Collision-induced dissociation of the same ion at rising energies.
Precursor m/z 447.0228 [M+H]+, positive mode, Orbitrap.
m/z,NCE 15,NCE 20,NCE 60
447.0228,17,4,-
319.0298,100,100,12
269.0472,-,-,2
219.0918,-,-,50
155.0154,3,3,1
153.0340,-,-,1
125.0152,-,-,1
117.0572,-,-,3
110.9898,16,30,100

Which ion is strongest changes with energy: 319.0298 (C15H12ClN2O2S+) at the low end, 110.9898 (C5H3OS+) at the high end.
1. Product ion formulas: 319.0298 C15H12ClN2O2S+, 219.0918 C15H11N2+, 110.9898 C5H3OS+
2. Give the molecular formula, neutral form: C20H15ClN2O4S2
3. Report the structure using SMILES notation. O=C(OCCN(C1=NS(=O)(=O)c2ccccc21)c1ccc(Cl)cc1)c1cccs1
4. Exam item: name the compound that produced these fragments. 2-[4-chloro(1,1-dioxido-1,2-benzisothiazol-3-yl)anilino]ethyl 2-thiophenecarboxylate
